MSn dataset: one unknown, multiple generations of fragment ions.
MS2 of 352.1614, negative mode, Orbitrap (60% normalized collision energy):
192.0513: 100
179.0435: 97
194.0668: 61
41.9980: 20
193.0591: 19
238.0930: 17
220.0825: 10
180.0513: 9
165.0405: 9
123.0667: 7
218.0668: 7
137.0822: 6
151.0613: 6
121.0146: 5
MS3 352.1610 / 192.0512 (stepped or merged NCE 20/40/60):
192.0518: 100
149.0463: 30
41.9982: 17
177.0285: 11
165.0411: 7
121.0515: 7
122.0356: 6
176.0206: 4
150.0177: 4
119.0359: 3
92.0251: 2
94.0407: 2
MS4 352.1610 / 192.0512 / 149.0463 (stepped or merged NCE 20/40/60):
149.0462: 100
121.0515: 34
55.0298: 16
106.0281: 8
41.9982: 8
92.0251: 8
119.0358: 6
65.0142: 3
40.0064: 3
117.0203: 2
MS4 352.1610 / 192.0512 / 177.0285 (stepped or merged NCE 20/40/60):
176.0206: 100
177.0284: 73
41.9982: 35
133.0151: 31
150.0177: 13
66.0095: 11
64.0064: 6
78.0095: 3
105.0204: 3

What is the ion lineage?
C15H22N5O5-, minus C8H16O3 gives C7H6N5O2-, minus CHNO gives C6H5N4O-
C15H22N5O5-, minus C8H16O3 gives C7H6N5O2-, minus CH3 gives C6H3N5O2-
- Which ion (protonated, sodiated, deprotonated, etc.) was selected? [M-H]-
- Provide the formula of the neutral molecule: C15H23N5O5
- Structure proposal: C=CCOCC(O)Cn1c(NCC(C)O)nc2c1c(=O)[nH]c(=O)n2C
- Structure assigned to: 7-(3-(allyloxy)-2-hydroxypropyl)-8-((2-hydroxypropyl)amino)-3-methyl-1H-purine-2,6(3H,7H)-dione
